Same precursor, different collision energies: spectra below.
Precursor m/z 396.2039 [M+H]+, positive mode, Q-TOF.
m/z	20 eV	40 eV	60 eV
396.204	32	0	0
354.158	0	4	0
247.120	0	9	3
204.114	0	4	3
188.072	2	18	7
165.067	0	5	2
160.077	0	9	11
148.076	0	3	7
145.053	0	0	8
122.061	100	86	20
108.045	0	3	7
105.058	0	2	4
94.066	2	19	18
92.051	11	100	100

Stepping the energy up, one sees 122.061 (C7H8NO+) lose its lead to 92.051 (C6H6N+).
Question: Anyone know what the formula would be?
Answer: C21H25N5O3
Question: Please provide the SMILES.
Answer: CCc1c(C(=O)NCc2cccnc2OC)nnn1-c1ccc(OC(C)C)cc1
Question: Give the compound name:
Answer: 5-ethyl-N-[(2-methoxypyridin-3-yl)methyl]-1-[4-(propan-2-yloxy)phenyl]-1H-1,2,3-triazole-4-carboxamide
